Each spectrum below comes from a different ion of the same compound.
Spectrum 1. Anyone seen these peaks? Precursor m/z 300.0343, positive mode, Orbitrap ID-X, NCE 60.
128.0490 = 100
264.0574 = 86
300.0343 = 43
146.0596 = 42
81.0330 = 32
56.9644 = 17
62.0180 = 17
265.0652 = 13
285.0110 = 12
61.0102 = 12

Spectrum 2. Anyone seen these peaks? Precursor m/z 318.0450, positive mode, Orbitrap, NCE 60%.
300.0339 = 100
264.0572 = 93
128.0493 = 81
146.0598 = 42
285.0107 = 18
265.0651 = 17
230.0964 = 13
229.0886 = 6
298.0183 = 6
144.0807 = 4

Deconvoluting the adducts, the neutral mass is 317.0376 from 300.0343 as [M+H-H2O]+; 317.0377 from 318.0450 as [M+H]+.
FORMULA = C17H13Cl2NO
FRAGMENTS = from the [M+H]+ precursor, 300.0339 C17H12Cl2N+; 265.0651 C17H12ClN+; 264.0572 C17H11ClN+; 230.0964 C17H12N+; 128.0493 C9H6N+
SMILES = OC(Cc1ccc2ccccc2n1)c1ccc(Cl)c(Cl)c1
